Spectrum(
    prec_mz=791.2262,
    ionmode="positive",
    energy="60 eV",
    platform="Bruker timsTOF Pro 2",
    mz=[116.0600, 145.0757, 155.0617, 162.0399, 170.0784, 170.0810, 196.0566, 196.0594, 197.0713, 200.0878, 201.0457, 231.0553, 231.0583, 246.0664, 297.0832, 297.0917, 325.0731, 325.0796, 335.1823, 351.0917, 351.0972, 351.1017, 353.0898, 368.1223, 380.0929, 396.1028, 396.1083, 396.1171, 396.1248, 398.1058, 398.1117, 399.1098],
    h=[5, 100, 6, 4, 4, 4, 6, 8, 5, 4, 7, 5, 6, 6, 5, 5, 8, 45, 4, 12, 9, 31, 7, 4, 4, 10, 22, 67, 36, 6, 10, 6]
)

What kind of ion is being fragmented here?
[2M+H]+
Which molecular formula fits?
C21H18FN3O2S
What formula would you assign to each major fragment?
201.0457 C11H6FN2O+, 197.0713 C12H9N2O+, 196.0594 C10H11FNS+, 145.0757 C9H9N2+
Substructure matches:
amide, lactam, thioether, benzene ring, pyridine, aryl fluoride
Translate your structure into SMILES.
O=C(Nc1ccc2ccccc2n1)C1CSC(Cc2ccccc2F)C(=O)N1
